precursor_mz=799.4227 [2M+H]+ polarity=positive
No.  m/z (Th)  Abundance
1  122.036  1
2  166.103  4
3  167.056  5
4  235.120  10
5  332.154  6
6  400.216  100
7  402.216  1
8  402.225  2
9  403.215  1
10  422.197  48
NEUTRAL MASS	399.2071
FORMULA	C21H26FN5O2
FRAGMENTS	167.056 C6H7N4O2+
SMILES	O=C(Cn1cc(NC(=O)N2CCCC2c2ccc(F)cc2)cn1)NC1CCCC1
INSTRUMENT	Bruker timsTOF Pro 2
COLLISION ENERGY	20/40/60 eV combined
CCS	274.8
